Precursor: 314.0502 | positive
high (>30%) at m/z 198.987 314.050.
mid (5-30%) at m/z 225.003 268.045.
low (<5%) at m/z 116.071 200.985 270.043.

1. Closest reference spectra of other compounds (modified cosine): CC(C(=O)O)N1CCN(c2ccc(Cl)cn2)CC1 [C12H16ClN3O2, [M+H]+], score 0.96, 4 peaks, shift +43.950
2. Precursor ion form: [M+H]+
3. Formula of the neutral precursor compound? C12H16BrN3O2
4. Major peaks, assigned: 268.045 C11H15BrN3+, 225.003 C9H10BrN2+, 198.987 C7H8BrN2+, 116.071 C5H10NO2+
5. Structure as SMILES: CC(C(=O)O)N1CCN(c2ccc(Br)cn2)CC1
6. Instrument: Bruker timsTOF Pro 2
7. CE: 20 eV
8. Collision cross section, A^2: 162.2
